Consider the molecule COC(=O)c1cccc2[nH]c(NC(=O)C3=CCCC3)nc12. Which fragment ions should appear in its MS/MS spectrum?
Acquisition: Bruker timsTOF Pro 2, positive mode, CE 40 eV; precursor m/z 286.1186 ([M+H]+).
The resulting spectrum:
m/z (Th)  rel. int. label
=============================
67.055    10        C5H7+
95.050    100       C6H7O+
105.045   4
132.056   9         C7H6N3+
160.051   67        C8H6N3O+
226.098   3         C13H12N3O+
236.083   5         C14H10N3O+
254.093   12        C14H12N3O2+
CCS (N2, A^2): 167.7
